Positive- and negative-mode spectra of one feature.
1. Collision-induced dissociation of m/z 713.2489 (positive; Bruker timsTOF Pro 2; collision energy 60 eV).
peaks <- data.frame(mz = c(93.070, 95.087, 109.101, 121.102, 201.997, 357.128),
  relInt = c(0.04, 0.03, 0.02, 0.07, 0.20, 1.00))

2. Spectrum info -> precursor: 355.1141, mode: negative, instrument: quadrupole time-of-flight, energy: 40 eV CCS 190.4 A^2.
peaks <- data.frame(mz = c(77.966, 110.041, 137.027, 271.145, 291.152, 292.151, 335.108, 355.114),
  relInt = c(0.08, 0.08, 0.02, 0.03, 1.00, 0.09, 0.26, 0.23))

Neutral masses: 356.1208 from 713.2489 as [2M+H]+; 356.1214 from 355.1141 as [M-H]-.
formula	C16H21FN2O4S
fragments	from the [2M+H]+ precursor, 357.128 C16H22FN2O4S+; 201.997 C7H5FNO3S+; 95.087 C7H11+; 93.070 C7H9+
smiles	c1(F)cc(C(=O)N2CCC3(CCOCC3)C2C)ccc1S(N)(=O)=O
name	2-fluoro-4-{1-methyl-8-oxa-2-azaspiro[4.5]decane-2-carbonyl}benzene-1-sulfonamide
